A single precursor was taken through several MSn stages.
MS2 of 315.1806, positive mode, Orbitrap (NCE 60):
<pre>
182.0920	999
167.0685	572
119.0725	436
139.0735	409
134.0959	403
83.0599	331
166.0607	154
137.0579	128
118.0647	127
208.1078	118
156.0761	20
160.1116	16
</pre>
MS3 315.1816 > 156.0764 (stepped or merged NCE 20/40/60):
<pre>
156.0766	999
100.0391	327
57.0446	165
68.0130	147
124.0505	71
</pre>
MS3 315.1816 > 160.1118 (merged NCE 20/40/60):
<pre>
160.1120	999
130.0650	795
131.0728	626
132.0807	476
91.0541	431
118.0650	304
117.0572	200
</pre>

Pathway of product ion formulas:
C17H23N4O2+ -(C11H13N)-> C6H10N3O2+
C17H23N4O2+ -(C6H9N3O2)-> C11H14N+
adduct	[M+H]+
formula	C17H22N4O2
smiles	N1(c2nc(OC)cc(OC)n2)CCN(c2cccc(C)c2)CC1
